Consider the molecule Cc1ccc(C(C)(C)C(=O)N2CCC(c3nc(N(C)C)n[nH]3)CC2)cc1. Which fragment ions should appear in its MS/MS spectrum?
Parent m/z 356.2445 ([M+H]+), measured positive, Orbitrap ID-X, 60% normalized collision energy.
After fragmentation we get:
133.101 1000 "C10H13+"
105.070 980
93.070 99 "C7H9+"
194.140 85 "C9H16N5+"
196.156 82 "C9H18N5+"
179.129 34 "C9H15N4+"
139.098 25 "C6H11N4+"
